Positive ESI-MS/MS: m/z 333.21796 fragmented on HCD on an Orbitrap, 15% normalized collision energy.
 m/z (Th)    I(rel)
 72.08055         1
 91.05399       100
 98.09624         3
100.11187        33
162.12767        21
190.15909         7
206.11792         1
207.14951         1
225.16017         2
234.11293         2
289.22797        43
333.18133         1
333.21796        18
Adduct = [M+H]+
Formula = C19H28N2O3
Groups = amide, carbamate, benzene ring
Smiles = CC(C)C(NC(=O)OCc1ccccc1)C(=O)NC1CCCCC1
Name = benzyl 1-[(cyclohexylamino)carbonyl]-2-methylpropylcarbamate
